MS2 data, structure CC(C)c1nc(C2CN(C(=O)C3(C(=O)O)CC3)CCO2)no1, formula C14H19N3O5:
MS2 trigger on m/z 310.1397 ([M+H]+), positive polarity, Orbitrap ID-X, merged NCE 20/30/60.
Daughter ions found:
41.0385 ... 0.065 <C3H5+>; 53.0020 ... 0.093 <C3HO+>; 58.0649 ... 0.108 <C3H8N+>; 86.0598 ... 0.477 <C4H8NO+>; 95.0125 ... 0.267 <C5H3O2+>;
113.0232 ... 0.273 <C5H5O3+>; 128.0817 ... 0.491 <C5H10N3O+>; 154.0610 ... 0.104 <C6H8N3O2+>; 180.0657 ... 0.231 <C9H10NO3+>; 198.0767 ... 0.088 <C9H12NO4+>;
198.1237 ... 1.000 <C9H16N3O2+>; 204.0769 ... 0.071 <C10H10N3O2+>; 222.0877 ... 0.131 <C10H12N3O3+>; 240.0980 ... 0.335 <C10H14N3O4+>; 292.1294 ... 0.277 <C14H18N3O4+>;
310.1399 ... 0.166 <C14H20N3O5+>
